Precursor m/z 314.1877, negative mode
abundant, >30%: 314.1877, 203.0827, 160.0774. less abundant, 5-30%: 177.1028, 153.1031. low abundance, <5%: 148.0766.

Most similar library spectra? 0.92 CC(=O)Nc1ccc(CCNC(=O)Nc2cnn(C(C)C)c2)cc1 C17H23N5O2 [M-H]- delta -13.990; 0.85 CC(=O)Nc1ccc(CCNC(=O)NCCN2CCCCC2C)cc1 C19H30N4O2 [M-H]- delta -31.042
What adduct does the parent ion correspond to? [M-H]-
Molecular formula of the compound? C18H25N3O2
Detected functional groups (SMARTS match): amide, urea, benzene ring
Propose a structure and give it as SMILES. CC(=O)Nc1ccc(CCNC(=O)NC(C2CC2)C2CC2)cc1
MS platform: Bruker timsTOF Pro 2
Collision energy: 20 eV
CCS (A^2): 174.7
